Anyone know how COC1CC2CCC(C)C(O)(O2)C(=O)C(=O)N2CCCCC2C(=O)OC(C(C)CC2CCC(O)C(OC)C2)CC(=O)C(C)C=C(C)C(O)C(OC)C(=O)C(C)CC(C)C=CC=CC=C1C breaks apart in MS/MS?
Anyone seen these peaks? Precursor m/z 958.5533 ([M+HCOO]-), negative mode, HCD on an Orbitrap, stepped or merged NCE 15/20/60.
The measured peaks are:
167.0585 (100)
912.5438 (53)
321.2053 (32)
168.0662 (31)
261.1846 (30)
69.0341 (28)
590.3312 (27)
101.0604 (27)
